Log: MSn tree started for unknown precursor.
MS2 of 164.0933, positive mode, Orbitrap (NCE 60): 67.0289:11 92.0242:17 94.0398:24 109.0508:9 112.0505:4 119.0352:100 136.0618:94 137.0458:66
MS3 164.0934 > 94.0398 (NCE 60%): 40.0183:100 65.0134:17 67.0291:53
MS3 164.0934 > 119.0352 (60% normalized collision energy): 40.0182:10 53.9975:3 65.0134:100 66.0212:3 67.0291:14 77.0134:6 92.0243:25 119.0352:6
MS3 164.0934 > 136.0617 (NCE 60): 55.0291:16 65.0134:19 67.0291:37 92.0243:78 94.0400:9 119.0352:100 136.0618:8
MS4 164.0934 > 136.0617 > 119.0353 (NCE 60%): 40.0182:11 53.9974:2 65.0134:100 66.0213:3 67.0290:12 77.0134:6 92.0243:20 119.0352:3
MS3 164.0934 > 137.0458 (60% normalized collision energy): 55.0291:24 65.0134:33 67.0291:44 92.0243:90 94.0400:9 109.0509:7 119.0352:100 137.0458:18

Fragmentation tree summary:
C7H10N5+ -(C2H7N)-> C5H3N4+
C7H10N5+ -(C2H4)-> C5H6N5+ -(H3N)-> C5H3N4+
{"adduct": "[M+H]+", "formula": "C7H9N5", "class": "Purines and purine derivatives", "smiles": "CCn1cnc2c(N)ncnc21", "name": "9-Ethyladenine"}
